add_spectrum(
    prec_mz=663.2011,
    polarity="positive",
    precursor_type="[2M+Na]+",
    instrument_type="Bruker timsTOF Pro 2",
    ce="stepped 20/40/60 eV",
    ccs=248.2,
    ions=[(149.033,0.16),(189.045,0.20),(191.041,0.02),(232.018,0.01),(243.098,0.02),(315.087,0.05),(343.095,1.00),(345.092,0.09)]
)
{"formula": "C13H16N6O2S", "groups": "amide; piperidine; thiazole", "smiles": "NC(=O)Cn1cc(C(=O)N2CCCCC2c2nccs2)nn1"}
